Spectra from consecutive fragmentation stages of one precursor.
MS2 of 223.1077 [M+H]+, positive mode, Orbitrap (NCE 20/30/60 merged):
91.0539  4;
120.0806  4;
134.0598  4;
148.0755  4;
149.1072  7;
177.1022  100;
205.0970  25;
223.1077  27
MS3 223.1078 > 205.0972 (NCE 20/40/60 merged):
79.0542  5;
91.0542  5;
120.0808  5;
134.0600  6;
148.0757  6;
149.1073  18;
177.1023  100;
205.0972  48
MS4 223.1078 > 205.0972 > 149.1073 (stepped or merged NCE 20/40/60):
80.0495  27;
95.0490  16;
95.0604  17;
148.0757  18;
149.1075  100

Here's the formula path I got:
C11H15N2O3+ -(H2O)-> C11H13N2O2+ -(C2O2)-> C9H13N2+
Formula	C11H14N2O3
Smiles	O=C(O)Cn1nc2c(cc1=O)CCCCC2
